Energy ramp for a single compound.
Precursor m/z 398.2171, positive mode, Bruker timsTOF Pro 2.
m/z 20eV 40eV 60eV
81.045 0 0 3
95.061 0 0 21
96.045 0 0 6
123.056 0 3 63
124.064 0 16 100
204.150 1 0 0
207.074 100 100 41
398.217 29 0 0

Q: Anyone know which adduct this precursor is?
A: [M+H]+
Q: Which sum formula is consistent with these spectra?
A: C19H26F3N5O
Q: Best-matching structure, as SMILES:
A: c1ccc(C)nc1NCC1CCN(Cc2c(C)nn(C)c2OCC(F)(F)F)C1
